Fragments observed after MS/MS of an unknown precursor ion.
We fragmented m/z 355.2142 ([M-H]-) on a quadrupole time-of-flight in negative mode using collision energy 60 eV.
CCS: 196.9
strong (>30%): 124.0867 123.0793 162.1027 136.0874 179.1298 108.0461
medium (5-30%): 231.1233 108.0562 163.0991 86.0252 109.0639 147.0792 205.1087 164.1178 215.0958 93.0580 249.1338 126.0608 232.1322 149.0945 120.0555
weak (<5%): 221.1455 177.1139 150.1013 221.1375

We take [M-H]-, so the intact neutral weighs 355.2142 + 1.0073 = 356.2215 Da.
Formula: C20H28N4O2, +0.7 ppm, RDBE 9 (one of 33 candidates at 10 ppm).
Key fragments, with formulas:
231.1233 C12H15N4O-, loss of C8H12O
179.1298 C9H15N4-, loss of C11H12O2
162.1027 C9H12N3-, loss of C11H15NO2
136.0874 C7H10N3-, loss of C13H17NO2
124.0867 C6H10N3-, loss of C14H17NO2
108.0562 C5H6N3-, loss of C15H21NO2
108.0461 C6H6NO-, loss of C14H21N3O
Compound: CC(C)c1nc2n(n1)CC(NC(=O)C(C)(O)C(C)c1ccccc1)CC2; Formula: C20H28N4O2
